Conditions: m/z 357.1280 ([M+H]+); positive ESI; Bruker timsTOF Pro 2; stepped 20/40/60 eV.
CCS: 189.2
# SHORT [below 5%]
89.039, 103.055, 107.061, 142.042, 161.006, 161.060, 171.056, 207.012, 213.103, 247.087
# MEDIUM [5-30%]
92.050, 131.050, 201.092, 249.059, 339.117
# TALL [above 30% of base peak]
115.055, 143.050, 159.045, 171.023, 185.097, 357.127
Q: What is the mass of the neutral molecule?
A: 356.1195
Q: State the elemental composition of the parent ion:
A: C19H21N2O3S+
Q: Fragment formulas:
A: 249.059 C13H13O3S+; 185.097 C13H13O+; 143.050 C10H7O+; 115.055 C9H7+; 92.050 C6H6N+
Q: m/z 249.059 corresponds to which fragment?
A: C13H13O3S+
Q: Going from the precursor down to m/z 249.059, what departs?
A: C6H8N2
Q: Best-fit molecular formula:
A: C19H20N2O3S
Q: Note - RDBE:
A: 11
Q: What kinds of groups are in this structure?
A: sulfonamide; benzene ring; pyridine
Q: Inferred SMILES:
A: CCCOc1ccc2cc(S(=O)(=O)NCc3ccccn3)ccc2c1
